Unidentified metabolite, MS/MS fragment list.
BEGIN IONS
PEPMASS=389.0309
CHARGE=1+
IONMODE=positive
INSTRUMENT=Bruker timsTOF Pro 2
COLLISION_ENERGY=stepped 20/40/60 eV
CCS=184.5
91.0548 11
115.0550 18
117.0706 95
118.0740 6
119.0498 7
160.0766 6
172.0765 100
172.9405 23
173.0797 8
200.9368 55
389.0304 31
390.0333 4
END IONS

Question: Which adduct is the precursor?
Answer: [M+H]+
Question: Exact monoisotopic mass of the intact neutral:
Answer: 388.0223
Question: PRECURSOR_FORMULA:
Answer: C18H15BrFN2O2+
Question: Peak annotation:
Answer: 172.9405 C6H3BrF+
Question: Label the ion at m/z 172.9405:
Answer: C6H3BrF+
Question: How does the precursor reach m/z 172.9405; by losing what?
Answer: C12H12N2O2
Question: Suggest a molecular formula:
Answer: C18H14BrFN2O2
Question: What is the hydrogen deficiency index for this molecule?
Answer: 12
Question: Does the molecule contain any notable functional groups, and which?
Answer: amide, benzene ring, aryl fluoride, aryl bromide
Question: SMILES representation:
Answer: Fc1ccc(Br)c(C(=O)NCc2ncc(-c3ccc(C)cc3)o2)c1
Question: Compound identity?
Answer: 2-bromo-5-fluoro-N-{[5-(4-methylphenyl)-1,3-oxazol-2-yl]methyl}benzamide
